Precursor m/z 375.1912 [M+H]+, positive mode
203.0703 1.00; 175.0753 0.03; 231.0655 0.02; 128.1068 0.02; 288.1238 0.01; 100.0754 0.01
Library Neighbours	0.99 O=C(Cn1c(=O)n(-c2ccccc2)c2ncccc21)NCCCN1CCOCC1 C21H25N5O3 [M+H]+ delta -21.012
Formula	C20H26N2O5
Precursor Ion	C20H27N2O5+
Groups	amide; phenol; tertiary amine; benzene ring; morpholine
Smiles	Cc1c(CC(=O)NCCCN2CCOCC2)c(=O)oc2c(C)c(O)ccc12
Instrument	Orbitrap ID-X
Collision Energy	NCE 60
